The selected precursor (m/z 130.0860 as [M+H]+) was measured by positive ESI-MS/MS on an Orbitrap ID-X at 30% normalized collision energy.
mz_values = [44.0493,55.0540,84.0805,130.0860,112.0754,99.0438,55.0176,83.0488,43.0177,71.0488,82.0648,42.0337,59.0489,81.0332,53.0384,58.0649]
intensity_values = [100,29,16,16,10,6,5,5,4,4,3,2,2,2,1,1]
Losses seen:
H2O (water) to 112.0754; CH5N (methylamine) to 99.0438; CH2O2 (formic acid (or H2O + CO)) to 84.0805
What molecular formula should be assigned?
C6H11NO2
In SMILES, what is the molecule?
C(C(=O)O)C1CN(C)C1
Title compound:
2-(1-methylazetidin-3-yl)acetic acid
